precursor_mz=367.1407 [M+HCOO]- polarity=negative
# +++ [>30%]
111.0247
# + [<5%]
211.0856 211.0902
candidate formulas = C17H22O6 (+2.7 ppm), C11H15FN10O (+3.3 ppm), C15H19FN4O3 (-5.0 ppm), C12H20F2N4O4 (-8.6 ppm), C10H23ClN8S (-9.3 ppm); 37 CHNOPSFCl formulas within 10 ppm
formula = C15H19FN4O3
groups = urea; benzene ring; aryl fluoride
smiles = Cc1noc(CCNC(=O)NC(C)COc2ccccc2F)n1
name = 1-[1-(2-fluorophenoxy)propan-2-yl]-3-[2-(3-methyl-1,2,4-oxadiazol-5-yl)ethyl]urea
instrument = Bruker timsTOF Pro 2
collision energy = 20 eV
ccs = 193.2
